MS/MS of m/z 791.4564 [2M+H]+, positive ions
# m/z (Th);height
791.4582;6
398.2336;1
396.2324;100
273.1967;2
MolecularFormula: C20H33N3O3S. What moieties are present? sulfonamide; urea; benzene ring. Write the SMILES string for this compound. CC1CCC(N(C)C(=O)NCc2ccc(CS(=O)(=O)NC(C)C)cc2)CC1. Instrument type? Bruker timsTOF Pro 2. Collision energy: 20 eV. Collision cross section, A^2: 282.3.
